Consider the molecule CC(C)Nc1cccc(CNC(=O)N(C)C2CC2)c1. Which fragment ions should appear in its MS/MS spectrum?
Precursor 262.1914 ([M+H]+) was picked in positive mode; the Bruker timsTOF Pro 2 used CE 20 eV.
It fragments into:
major [above 30% of base peak] at m/z 72.081, 148.112.
moderate [5-30%] at m/z 106.066, 133.088, 149.071, 191.118, 262.191.
minor [below 5%] at m/z 98.061, 131.085, 220.145.
CCS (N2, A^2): 167.5
